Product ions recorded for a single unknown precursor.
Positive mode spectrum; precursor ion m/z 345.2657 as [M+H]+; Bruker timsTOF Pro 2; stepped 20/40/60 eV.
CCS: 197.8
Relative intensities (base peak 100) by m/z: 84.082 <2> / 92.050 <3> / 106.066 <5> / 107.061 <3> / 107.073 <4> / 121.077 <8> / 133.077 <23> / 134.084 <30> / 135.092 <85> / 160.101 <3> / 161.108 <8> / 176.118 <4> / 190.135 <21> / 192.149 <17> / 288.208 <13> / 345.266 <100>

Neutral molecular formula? C20H32N4O
Which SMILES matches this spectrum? CCOC1CC(NCc2ccc(N3CCN(C)CC3)nc2)C12CCC2
